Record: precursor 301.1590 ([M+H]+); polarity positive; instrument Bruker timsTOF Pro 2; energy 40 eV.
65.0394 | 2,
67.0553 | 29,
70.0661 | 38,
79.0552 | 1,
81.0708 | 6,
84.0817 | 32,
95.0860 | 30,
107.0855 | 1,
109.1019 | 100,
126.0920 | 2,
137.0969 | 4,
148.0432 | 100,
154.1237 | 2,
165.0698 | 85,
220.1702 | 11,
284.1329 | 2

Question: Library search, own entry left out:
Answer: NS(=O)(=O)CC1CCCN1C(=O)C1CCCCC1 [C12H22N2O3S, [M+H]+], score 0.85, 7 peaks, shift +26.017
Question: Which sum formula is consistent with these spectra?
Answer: C14H24N2O3S
Question: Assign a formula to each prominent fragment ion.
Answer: 148.0432 C5H10NO2S+, 109.1019 C8H13+, 95.0860 C7H11+, 84.0817 C5H10N+, 70.0661 C4H8N+
Question: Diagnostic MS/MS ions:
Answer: 70.0661 = pyrrolinium (proline/pyrrolidine immonium)
Question: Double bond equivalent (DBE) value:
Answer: 4
Question: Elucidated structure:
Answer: NS(=O)(=O)CC1CCCN1C(=O)CC1CC2CCC1C2
